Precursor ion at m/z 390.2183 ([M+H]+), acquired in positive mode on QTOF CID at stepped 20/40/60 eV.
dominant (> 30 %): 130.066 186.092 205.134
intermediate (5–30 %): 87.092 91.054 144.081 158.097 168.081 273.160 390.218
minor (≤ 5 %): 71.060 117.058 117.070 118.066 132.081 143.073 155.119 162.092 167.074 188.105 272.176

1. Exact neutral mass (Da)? 389.2103
2. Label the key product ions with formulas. 205.134 C12H17N2O+; 186.092 C12H12NO+; 144.081 C10H10N+; 130.066 C9H8N+; 87.092 C4H11N2+
3. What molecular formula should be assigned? C24H27N3O2
4. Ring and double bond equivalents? 13
5. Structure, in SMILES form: O=C(CCCc1c[nH]c2ccccc12)N1CCN(C(=O)Cc2ccccc2)CC1
